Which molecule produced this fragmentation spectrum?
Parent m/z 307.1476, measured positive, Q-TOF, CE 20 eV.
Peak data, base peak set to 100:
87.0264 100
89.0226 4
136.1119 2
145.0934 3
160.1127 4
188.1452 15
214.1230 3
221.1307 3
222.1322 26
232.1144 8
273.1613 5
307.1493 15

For [M+H]+ the neutral molecule weighs 307.1476 - 1.0073 = 306.1403.
How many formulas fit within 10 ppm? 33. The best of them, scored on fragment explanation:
C16H22N2O2S +0.4 ppm, 98%
C13H23FN2O3S -3.3 ppm, 98%
C9H19FN8OS +5.4 ppm, 98%
Coverage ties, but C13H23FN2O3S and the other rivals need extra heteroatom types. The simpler C16H22N2O2S is right (+0.4 ppm; RDBE 7).
Fragment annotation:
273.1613 C16H21N2O2+, loss of hydrogen sulfide (H2S)
87.0264 C4H7S+, loss of C12H16N2O2
Candidate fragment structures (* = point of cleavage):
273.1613 *CCC(C*)N(C)C(=O)C(=O)Nc1ccccc1CCC
87.0264 *C1CCSC1
The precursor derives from N-methyl-N'-(2-propylphenyl)-N-(thiolan-3-yl)ethanediamide (C16H22N2O2S), SMILES CCCc1ccccc1NC(=O)C(=O)N(C)C1CCSC1.
Stereo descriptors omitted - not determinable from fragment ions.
